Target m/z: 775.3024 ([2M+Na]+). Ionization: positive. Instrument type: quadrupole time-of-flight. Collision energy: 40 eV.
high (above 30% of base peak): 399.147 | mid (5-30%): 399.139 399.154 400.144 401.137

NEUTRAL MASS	376.1569
FORMULA	C18H24N4O3S
